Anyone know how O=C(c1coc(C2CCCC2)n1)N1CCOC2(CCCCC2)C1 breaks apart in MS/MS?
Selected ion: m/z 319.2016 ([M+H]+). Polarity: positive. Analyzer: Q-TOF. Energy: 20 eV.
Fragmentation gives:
high (above 30% of base peak)	225.124 [C11H17N2O3+],319.202 [C18H27N2O3+],207.113 [C11H15N2O2+]
mid (5-30%)	182.082
low (below 5%)	95.086 [C7H11+]
